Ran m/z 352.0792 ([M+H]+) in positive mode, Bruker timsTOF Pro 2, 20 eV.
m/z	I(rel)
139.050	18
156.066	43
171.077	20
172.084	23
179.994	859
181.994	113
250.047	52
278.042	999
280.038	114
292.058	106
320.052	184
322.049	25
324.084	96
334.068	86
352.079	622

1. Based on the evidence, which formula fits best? C15H17N3O3S2
2. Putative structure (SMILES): COC(=O)CC1C(=O)NCCN1Cc1csc(-c2ccsc2)n1
